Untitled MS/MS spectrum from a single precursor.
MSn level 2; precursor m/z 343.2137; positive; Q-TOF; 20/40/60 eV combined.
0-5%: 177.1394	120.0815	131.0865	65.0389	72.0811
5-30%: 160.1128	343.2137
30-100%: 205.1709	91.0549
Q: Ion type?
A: [M+H]+
Q: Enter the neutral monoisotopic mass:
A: 342.2056
Q: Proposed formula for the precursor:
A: C19H27N4O2+
Q: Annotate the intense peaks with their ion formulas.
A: 205.1709 C13H21N2+; 177.1394 C11H17N2+; 160.1128 C11H14N+; 91.0549 C7H7+
Q: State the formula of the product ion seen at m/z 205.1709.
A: C13H21N2+
Q: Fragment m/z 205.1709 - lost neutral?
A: C6H6N2O2
Q: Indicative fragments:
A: 91.0549 = benzyl/tropylium
Q: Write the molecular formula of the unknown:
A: C19H26N4O2
Q: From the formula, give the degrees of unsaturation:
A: 9
Q: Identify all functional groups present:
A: tertiary amine; urea; benzene ring; pyrrolidine
Q: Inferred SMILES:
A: CCN(C(=O)NCc1cc(C)no1)C1CCN(Cc2ccccc2)C1
